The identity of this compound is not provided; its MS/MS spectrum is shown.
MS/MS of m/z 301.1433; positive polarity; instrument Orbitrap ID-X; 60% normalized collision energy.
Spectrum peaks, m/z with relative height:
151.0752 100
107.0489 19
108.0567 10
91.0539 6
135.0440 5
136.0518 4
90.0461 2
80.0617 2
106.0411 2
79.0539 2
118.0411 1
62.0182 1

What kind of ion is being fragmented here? [M+H]+
Anyone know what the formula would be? C18H20O4
Structural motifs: ketone; methoxy; benzene ring
SMILES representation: COc1ccc(CCC(=O)c2ccc(OC)cc2)cc1OC
